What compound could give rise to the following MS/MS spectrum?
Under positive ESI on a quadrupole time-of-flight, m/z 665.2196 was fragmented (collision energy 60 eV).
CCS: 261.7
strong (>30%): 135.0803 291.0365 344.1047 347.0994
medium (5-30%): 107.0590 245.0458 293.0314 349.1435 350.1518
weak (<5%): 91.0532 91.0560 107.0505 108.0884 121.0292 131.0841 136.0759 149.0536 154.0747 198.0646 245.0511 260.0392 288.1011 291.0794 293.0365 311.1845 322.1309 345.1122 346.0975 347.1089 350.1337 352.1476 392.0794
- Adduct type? [2M+Na]+
- Which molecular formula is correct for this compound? C15H19N3O3S
- Best-matching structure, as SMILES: c1ccc2c(c1S(=O)(=O)Nc1nnc(CCC)o1)CCCC2
